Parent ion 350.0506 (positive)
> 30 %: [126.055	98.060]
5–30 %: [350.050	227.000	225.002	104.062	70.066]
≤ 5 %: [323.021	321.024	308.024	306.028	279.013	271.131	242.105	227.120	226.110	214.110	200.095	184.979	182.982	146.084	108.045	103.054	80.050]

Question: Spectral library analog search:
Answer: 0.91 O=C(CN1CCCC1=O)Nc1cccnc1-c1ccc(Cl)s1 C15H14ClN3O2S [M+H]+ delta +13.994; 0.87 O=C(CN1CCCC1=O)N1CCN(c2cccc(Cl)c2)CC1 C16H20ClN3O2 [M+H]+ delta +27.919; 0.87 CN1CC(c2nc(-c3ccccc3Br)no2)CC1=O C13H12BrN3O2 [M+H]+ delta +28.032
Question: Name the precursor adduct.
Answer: [M+H]+
Question: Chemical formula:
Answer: C15H16BrN3O2
Question: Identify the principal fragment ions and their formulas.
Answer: 242.105 C14H14N2O2+, 225.002 C9H10BrN2+, 214.110 C13H14N2O+, 104.062 C8H8+, 98.060 C5H8NO+, 70.066 C4H8N+
Question: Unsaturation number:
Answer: 9
Question: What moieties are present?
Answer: lactam; benzene ring; aryl bromide
Question: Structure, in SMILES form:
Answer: Cc1cc(-c2noc(C3CCC(=O)NC3)n2)cc(C)c1Br
Question: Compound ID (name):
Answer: 5-[3-(4-bromo-3,5-dimethylphenyl)-1,2,4-oxadiazol-5-yl]piperidin-2-one
Question: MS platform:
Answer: Bruker timsTOF Pro 2
Question: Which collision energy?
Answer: 20/40/60 eV combined
Question: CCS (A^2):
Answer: 183.9
